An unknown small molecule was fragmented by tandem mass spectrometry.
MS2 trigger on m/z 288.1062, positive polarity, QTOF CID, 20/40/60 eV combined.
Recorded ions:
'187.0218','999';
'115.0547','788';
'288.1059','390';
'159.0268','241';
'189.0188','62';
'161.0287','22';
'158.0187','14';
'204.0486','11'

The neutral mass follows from [M+H]+ as 288.1062 - 1.0073 = 287.0989 Da.
30 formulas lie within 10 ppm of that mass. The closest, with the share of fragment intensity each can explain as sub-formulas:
C7H19FN5O2PS +2.8 ppm, 95%
C16H17NO2S +3.2 ppm, 96%
C11H18ClN5S +6.2 ppm, 84%
C9H14FN7OS +8.6 ppm, 96%
C8H16ClF2N5O2 +10.0 ppm, 96%
Tie-break: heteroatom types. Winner C16H17NO2S (+3.2 ppm, RDBE 9); runner-up C9H14FN7OS needs more element kinds.
Fragment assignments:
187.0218 C11H7OS+, loss of C5H11NO
159.0268 C10H7S+, loss of C6H11NO2
Fragment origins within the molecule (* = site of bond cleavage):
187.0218 *C(=O)c1cscc1-c1ccccc1
159.0268 *c1cscc1-c1ccccc1
In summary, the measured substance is CC1OCCC1NC(=O)c1cscc1-c1ccccc1, of composition C16H17NO2S.
